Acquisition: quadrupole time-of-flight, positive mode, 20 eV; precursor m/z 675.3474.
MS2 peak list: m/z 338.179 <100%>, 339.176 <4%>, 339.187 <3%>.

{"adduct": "[2M+H]+", "neutral_mass": "337.1712", "formula": "C18H27NO3S", "fragments": "338.179 C18H28NO3S+"}
